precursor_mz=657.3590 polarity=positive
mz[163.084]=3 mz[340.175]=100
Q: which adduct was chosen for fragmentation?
[2M+Na]+
Monoisotopic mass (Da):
317.1852
Identify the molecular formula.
C16H23N5O2
Putative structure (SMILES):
c1(-c2cnn(C)c2C)cc(CN2CCCC2C(=O)N(C)C)on1
Best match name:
1-{[3-(1,5-dimethyl-1H-pyrazol-4-yl)-1,2-oxazol-5-yl]methyl}-N,N-dimethylpyrrolidine-2-carboxamide
Instrument:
Bruker timsTOF Pro 2
Which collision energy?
20/40/60 eV combined
CCS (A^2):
245.9
